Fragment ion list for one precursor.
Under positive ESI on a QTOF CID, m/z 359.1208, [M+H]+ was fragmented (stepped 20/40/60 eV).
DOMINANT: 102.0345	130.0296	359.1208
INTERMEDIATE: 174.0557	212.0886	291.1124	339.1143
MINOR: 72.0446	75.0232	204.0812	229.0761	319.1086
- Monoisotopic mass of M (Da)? 358.1129
- Precursor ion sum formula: C19H17F2N2O3+
- Main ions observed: 339.1143 C19H16FN2O3+, 319.1086 C19H15N2O3+, 291.1124 C18H15N2O2+, 229.0761 C16H9N2+, 212.0886 C11H12F2NO+, 75.0232 C6H3+
- Write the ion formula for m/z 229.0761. C16H9N2+
- Annotated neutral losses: FH (hydrogen fluoride) to 339.1143
- Elemental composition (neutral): C19H16F2N2O3
- Anyone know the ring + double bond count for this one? 12
- Functional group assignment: amide, nitrile, benzene ring, morpholine
- Molecular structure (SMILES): N#Cc1cccc(C(=O)N2CCOC(c3cccc(OC(F)F)c3)C2)c1
- Assigned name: 3-{2-[3-(difluoromethoxy)phenyl]morpholine-4-carbonyl}benzonitrile
